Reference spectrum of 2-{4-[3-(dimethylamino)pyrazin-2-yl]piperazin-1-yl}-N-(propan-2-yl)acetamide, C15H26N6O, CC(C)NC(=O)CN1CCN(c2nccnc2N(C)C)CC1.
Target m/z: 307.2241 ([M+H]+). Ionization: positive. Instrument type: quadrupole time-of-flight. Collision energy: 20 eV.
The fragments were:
(307.2246) 95
(220.1566) 22
(179.1300) 6
(165.1141) 100
(134.0723) 4
Collision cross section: 180.3
